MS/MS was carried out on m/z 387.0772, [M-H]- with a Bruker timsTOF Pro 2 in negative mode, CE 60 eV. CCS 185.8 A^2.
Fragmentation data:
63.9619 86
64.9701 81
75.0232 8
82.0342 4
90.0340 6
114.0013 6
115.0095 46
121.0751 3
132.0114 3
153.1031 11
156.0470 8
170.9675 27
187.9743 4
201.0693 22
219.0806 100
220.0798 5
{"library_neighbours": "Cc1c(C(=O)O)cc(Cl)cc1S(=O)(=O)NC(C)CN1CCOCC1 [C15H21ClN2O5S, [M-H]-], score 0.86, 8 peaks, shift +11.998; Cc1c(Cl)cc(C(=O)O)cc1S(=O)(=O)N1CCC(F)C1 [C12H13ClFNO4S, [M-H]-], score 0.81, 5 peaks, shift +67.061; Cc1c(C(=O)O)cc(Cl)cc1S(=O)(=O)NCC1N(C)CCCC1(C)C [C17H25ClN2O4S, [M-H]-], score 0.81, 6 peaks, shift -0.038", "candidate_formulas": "C11H15F3N4O8 (+0.7 ppm), C16H21ClN2O5S (-3.8 ppm), C12H17ClF4N6S (-3.9 ppm), C22H22Cl2S (+6.6 ppm); 188 CHNOPSFCl formulas within 10 ppm", "formula": "C16H21ClN2O5S", "precursor_ion": "C16H20ClN2O5S-", "smiles": "Cc1c(Cl)cc(C(=O)O)cc1S(=O)(=O)NCC1(N2CCOCC2)CC1"}
